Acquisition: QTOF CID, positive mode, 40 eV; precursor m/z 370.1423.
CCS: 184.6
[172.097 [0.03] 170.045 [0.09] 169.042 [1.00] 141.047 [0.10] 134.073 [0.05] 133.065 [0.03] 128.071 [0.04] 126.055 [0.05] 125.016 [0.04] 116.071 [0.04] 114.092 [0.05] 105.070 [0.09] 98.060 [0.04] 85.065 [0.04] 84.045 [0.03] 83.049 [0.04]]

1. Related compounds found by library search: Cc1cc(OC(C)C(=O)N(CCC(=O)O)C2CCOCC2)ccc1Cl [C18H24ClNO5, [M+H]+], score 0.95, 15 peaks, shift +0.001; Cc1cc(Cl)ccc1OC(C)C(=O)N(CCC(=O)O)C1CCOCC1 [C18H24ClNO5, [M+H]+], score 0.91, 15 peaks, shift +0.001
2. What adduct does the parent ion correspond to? [M+H]+
3. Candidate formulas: C19H19F4NO2 (-0.5 ppm), C18H24ClNO5 (+2.0 ppm), C12H24F4NO5P (+6.0 ppm); 86 CHNOPSFCl formulas within 10 ppm
4. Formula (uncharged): C18H24ClNO5
5. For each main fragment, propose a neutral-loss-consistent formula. 169.042 C9H10ClO+; 141.047 C8H10Cl+; 105.070 C8H9+
6. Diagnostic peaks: 125.016 = chlorobenzyl
7. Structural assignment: C1(N(CCC(=O)O)C(=O)C(C)Oc2cc(C)ccc2Cl)CCOCC1
